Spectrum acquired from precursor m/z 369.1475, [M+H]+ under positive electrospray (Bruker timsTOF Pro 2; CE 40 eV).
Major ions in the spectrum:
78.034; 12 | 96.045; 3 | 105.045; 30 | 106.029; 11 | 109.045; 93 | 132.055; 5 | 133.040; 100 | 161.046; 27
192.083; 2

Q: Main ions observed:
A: 161.046 C7H5N4O+, 109.045 C7H6F+, 78.034 C5H4N+
Q: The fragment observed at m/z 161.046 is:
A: C7H5N4O+
Q: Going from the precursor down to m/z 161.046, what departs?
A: C11H13FN2O
Q: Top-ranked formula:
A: C18H17FN6O2
Q: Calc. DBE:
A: 13
Q: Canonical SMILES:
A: Cn1nnc2cc(C(=O)NC3CCN(Cc4ccc(F)cc4)C3=O)cnc21
